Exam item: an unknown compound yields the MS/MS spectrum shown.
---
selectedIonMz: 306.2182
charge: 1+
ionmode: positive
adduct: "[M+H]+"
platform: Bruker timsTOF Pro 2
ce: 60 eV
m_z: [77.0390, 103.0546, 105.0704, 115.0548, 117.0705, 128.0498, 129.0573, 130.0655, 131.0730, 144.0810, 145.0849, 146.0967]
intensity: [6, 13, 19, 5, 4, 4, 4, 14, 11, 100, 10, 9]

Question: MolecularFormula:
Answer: C17H27N3O2
Question: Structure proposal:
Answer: CCCC(CCO)NC(=O)NC1CN(C)Cc2ccccc21
